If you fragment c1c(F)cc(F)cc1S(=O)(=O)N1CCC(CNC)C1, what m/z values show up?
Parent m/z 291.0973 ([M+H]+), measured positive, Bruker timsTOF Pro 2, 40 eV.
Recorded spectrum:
82.0658 -- 122 = C5H8N+
83.0732 -- 110 = C5H9N+
113.0203 -- 1000 = C6H3F2+
141.0266 -- 152
176.9824 -- 530 = C6H3F2O2S+
206.0090 -- 90 = C7H6F2NO2S+
260.0559 -- 89 = C11H12F2NO2S+
CCS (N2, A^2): 162.3
